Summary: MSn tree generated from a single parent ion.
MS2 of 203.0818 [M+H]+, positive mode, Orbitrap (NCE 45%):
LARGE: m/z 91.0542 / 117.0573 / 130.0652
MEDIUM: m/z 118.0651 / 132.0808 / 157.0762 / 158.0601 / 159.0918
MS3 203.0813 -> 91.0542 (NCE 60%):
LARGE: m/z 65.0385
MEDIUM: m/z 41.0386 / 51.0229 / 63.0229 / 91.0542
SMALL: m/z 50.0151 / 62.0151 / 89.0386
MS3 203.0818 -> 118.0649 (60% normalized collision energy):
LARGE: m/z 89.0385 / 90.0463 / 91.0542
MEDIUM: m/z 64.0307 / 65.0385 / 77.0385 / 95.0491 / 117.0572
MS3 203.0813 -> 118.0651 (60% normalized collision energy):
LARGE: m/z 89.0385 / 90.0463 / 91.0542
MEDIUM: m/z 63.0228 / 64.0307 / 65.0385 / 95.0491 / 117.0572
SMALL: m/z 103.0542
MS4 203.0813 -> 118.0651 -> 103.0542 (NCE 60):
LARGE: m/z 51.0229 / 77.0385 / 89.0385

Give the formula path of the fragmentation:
C11H11N2O2+ -(C4H4N2O2)-> C7H7+
{"formula": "C11H10N2O2", "smiles": "n1(-c2ccccc2C)cc(C(=O)O)cn1"}
